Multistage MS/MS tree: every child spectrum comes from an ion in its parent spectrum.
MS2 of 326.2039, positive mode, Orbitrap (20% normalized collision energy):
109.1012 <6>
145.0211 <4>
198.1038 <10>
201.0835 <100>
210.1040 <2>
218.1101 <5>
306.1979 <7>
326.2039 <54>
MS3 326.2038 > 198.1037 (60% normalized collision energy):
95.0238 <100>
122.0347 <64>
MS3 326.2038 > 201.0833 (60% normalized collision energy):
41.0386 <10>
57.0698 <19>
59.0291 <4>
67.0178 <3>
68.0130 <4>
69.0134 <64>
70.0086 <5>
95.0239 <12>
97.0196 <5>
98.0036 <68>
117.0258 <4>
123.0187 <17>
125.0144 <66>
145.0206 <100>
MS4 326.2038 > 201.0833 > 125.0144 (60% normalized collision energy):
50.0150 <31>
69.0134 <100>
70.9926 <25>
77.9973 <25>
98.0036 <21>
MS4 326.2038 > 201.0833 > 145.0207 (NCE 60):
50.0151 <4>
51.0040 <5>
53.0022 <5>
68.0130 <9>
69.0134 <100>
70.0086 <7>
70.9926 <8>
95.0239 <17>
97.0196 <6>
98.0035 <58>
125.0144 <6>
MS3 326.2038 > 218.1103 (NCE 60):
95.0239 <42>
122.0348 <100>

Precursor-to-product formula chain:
C17H26F2N3O+ -(C8H13F)-> C9H13FN3O+
C17H26F2N3O+ -(C8H15N)-> C9H11F2N2O+ -(C4H9F)-> C5H2FN2O+
C17H26F2N3O+ -(C8H15N)-> C9H11F2N2O+ -(C4H8)-> C5H3F2N2O+
C17H26F2N3O+ -(C8H12)-> C9H14F2N3O+
1. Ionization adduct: [M+H-H2O]+
2. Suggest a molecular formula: C17H27F2N3O2
3. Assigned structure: CC(C)Cn1ncc(C(=O)NCC2(O)CCCCCC2)c1C(F)F
